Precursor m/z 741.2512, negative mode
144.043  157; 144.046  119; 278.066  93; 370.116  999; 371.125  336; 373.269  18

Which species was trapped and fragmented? [2M-H]-. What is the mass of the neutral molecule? 371.1270. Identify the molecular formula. C22H17N3O3. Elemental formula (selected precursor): C44H33N6O6-. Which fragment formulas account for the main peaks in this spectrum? 144.046 C9H6NO-. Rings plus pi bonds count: 16. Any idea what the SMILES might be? c1(=O)[nH]cc(C(=O)Nc2cccc(OCc3ccccn3)c2)c2ccccc12. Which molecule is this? 1-oxo-N-{3-[(pyridin-2-yl)methoxy]phenyl}-1,2-dihydroisoquinoline-4-carboxamide. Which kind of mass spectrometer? Bruker timsTOF Pro 2. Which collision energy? 40 eV. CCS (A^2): 278.5.
